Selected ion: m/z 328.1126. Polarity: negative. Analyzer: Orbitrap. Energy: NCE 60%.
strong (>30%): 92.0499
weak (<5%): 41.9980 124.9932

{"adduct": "[M-H]-", "neutral_mass": "329.1198", "candidate_formulas": "C17H19N3O2S (+0.2 ppm), C12H22F2NO5P (-1.5 ppm), C12H19F4N3OS (+4.2 ppm); 27 CHNOPSFCl formulas within 5 ppm", "formula": "C17H19N3O2S", "diagnostic_ions": "41.9980 = cyanate", "groups": "amide; thioether; pyridine", "smiles": "O=C(NCCc1ccncc1)c1ccc(OC2CCSC2)nc1"}
